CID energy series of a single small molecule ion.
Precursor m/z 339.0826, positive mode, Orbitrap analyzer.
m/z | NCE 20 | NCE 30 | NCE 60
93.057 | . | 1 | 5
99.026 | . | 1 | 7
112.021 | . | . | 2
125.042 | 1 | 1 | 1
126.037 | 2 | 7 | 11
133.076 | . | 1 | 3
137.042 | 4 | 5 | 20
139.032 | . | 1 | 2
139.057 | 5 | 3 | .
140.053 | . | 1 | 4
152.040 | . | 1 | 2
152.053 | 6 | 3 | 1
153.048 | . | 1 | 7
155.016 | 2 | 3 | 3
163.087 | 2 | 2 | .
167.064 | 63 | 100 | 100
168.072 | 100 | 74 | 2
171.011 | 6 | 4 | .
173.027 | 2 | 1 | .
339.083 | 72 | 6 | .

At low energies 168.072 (C8H12N2S+) dominates the spectrum; 167.064 (C8H11N2S+) does so at high energies.
Q: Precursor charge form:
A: [M+H]+
Q: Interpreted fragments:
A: 168.072 C8H12N2S+; 167.064 C8H11N2S+; 137.042 C8H9S+; 126.037 C6H8NS+
Q: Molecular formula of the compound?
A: C15H18N2O3S2
Q: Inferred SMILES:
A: CCc1ccc(C(C)=NNS(=O)(=O)c2ccc(OC)cc2)s1
